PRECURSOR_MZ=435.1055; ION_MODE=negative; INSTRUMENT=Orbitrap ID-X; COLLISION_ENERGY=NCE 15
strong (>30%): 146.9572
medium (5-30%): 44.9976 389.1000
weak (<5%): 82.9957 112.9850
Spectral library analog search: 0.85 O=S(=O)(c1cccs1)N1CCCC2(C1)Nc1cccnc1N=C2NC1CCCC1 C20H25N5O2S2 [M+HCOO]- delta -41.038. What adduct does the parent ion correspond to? [M+HCOO]-. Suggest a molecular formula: C19H22N2O3S2. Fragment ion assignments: 389.1000 C19H21N2O3S2-. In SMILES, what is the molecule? O=C(Nc1ccc2c(c1)CCCN2S(=O)(=O)c1cccs1)C1CCCC1.
